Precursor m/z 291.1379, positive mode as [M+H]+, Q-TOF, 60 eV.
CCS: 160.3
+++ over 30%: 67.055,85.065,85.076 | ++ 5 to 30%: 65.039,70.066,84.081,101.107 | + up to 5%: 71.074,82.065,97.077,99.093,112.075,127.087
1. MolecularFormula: C12H22N2O4S
2. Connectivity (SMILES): CC1CN(C(=O)C2CCCCO2)CCN1S(C)(=O)=O
